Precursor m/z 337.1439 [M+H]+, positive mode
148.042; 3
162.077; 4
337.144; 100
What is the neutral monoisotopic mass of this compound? 336.1368
Formula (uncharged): C14H20N6O2S
Write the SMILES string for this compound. Cc1cc(N2CC(CN(C)S(=O)(=O)C3CC3)C2)n2ncnc2n1
Instrument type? Orbitrap ID-X
Which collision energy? NCE 20
